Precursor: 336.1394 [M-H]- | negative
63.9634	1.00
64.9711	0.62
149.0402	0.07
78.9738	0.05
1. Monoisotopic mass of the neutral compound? 337.1460
2. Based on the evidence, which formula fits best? C16H23N3O3S
3. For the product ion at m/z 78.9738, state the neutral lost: C16H21N2O
4. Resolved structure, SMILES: O=C(c1ccccn1)N1CCCC(S(=O)(=O)NC2CCCC2)C1
5. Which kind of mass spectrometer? Bruker timsTOF Pro 2
6. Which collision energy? 60 eV
7. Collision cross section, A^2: 177.8
